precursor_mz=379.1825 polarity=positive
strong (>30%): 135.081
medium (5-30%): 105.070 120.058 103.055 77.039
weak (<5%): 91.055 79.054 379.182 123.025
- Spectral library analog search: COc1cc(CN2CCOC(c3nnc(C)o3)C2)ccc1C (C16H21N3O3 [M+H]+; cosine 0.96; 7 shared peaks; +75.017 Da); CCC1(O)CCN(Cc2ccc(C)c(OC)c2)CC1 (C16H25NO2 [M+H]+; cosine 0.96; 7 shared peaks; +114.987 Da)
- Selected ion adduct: [M+H]+
- Identify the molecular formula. C23H23FN2O2
- Formula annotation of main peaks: 79.054 C6H7+; 77.039 C6H5+
- Groups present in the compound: amide; methoxy; secondary amine; benzene ring; aryl fluoride
- Translate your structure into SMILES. COc1cc(CNCc2cccc(NC(=O)c3ccc(F)cc3)c2)ccc1C
- Instrument: Bruker timsTOF Pro 2
- Collision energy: 20/40/60 eV combined
- CCS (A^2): 201.1
